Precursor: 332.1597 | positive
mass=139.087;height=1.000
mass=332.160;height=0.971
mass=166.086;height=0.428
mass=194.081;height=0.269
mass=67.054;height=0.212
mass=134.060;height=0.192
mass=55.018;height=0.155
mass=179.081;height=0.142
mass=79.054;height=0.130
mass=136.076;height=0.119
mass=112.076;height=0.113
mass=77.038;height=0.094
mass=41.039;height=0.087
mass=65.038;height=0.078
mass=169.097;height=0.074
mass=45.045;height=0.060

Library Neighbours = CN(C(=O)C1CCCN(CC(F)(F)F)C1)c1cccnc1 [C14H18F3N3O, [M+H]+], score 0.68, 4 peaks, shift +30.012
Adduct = [M+H]+
Neutral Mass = 331.1532
Formula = C17H21N3O4
Diagnostic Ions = 77.038 = phenyl
Smiles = COc1cc(NC(=O)Cn2cnc(C(C)C)cc2=O)cc(OC)c1
Instrument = Orbitrap ID-X, MSn scans merged into one pseudo-MS2
Collision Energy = merged NCE 20/40/45/60
